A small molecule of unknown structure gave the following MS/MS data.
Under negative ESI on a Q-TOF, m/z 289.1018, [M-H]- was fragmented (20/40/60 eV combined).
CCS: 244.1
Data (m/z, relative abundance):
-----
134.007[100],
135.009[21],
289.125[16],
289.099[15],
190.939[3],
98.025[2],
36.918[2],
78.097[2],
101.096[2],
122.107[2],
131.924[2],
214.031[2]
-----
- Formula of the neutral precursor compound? C15H18N2O2S
- SMILES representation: CCC(C(=O)O)N1CCCC1c1nc2ccccc2s1
